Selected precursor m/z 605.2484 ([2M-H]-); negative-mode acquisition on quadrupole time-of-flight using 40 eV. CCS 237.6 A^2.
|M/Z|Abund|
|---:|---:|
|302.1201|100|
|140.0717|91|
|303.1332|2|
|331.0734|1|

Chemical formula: C17H18FNO3
Fragment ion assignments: 302.1201 C17H17FNO3-; 140.0717 C7H10NO2-
Putative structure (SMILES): O=C(O)C1CC2CCC1N2C(=O)C1CCc2cc(F)ccc21
Molecule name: 7-(5-fluoro-2,3-dihydro-1H-indene-1-carbonyl)-7-azabicyclo[2.2.1]heptane-2-carboxylic acid
